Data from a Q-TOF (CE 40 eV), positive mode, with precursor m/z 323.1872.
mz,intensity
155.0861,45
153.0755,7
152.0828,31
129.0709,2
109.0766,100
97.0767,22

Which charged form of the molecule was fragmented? [M+H]+
Which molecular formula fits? C19H22N4O
Parent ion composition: C19H23N4O+
Major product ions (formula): 155.0861 C12H11+, 152.0828 C7H10N3O+, 109.0766 C6H9N2+
Please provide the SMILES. Cc1c(CNC(=O)NC(C)c2ccc3ccccc3c2)cnn1C
